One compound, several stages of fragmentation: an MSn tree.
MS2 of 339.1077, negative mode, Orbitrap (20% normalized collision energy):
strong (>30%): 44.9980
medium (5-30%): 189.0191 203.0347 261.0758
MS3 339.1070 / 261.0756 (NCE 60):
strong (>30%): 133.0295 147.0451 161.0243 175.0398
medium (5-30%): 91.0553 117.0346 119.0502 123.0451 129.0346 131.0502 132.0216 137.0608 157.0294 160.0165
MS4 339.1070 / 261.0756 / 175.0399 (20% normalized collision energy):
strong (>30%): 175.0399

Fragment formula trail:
C16H19O8-, minus C2H6O3 gives C14H13O5-, minus C4H6O2 gives C10H7O3-
ADDUCT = [M+HCOO]-
FORMULA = C15H18O6
CLASS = Coumarins and derivatives
NP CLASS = Shikimates and Phenylpropanoids > Coumarins > Simple coumarins
SMILES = COc1cc2oc(=O)ccc2cc1C(O)C(O)C(C)(C)O
NAME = Angelitriol
